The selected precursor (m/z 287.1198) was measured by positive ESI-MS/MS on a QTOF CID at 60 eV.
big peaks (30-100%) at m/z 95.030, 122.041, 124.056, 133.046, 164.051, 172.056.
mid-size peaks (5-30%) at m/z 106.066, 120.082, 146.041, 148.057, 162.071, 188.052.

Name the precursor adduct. [M+H]+
What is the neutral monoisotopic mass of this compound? 286.1118
Parent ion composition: C16H16FN2O2+
Assign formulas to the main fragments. 188.052 C11H7FNO+; 172.056 C11H7FN+; 162.071 C10H9FN+; 95.030 C6H4F+
Q: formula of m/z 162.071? C10H9FN+
The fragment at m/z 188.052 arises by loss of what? C5H9NO
What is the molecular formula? C16H15FN2O2
Rings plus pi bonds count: 10
Substructure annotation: amide; benzene ring; pyridine; pyrrolidine; aryl fluoride
Structure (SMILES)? O=C(c1ccc(=O)n(-c2ccc(F)cc2)c1)N1CCCC1
Record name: 1-(4-fluorophenyl)-5-(pyrrolidine-1-carbonyl)-1,2-dihydropyridin-2-one
